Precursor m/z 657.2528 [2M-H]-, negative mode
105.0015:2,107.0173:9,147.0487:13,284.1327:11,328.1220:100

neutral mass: 329.1297
formula: C15H23NO5S
fragments: 328.1220 C15H22NO5S-; 284.1327 C14H22NO3S-; 147.0487 C6H11O2S-; 107.0173 C3H7O2S-
rdbe: 5
groups: carboxylic acid; amide; sulfone; pyrrolidine
smiles: CC(C)(C(=O)N1CCC2(C(=O)O)CCCC12)S(=O)(=O)C1CC1
instrument: Bruker timsTOF Pro 2
collision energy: stepped 20/40/60 eV
ccs: 243.9
